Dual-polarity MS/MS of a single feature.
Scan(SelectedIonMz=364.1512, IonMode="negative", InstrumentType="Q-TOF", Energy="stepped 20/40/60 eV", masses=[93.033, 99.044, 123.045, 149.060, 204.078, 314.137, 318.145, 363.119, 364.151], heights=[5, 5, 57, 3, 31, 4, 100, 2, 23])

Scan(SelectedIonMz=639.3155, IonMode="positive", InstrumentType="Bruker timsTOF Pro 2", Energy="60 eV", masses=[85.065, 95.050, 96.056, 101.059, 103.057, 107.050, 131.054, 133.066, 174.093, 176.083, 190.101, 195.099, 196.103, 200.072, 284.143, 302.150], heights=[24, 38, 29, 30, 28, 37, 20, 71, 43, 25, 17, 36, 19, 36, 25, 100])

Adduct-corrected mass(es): 319.1530 from 364.1512 as [M+HCOO]-; 319.1541 from 639.3155 as [2M+H]+.
1. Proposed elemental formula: C16H21N3O4
2. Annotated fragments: from the [M+HCOO]- precursor, 318.145 C16H20N3O4-, 204.078 C10H10N3O2-, 123.045 C7H7O2-, 99.044 C5H7O2-, 93.033 C6H5O-
3. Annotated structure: OCc1cccc(OCc2cn(CC3(O)CCCOC3)nn2)c1
